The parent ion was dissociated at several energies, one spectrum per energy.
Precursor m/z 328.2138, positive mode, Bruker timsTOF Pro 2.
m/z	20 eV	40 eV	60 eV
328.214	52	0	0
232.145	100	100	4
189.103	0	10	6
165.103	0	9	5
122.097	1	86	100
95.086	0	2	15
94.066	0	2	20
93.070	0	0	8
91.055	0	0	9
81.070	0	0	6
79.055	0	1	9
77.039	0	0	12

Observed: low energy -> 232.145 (C13H18N3O+) base peak; high energy -> 122.097 (C8H12N+) base peak.
Adduct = [M+H]+
Formula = C18H25N5O
Smiles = Cn1nccc1CCN1CC2CCCC2(c2nnc(C3CC3)o2)C1
